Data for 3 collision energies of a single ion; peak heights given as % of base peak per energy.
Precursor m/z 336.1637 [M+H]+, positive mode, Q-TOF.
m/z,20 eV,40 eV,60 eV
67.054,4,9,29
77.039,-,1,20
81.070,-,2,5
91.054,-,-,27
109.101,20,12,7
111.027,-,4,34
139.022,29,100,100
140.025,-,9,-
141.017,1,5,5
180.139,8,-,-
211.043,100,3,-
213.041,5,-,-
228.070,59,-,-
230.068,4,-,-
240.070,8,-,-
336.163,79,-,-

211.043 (C10H11O3S+) dominates at low energy and 139.022 (C7H7OS+) at high energy.
Annotate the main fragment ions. 228.070 C10H14NO3S+; 211.043 C10H11O3S+; 139.022 C7H7OS+; 111.027 C6H7S+; 109.101 C8H13+; 91.054 C7H7+; 77.039 C6H5+; 67.054 C5H7+
Anyone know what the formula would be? C18H25NO3S
Molecular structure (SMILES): Cc1ccc(S(=O)(=O)CCC(=O)NCCC2=CCCCC2)cc1
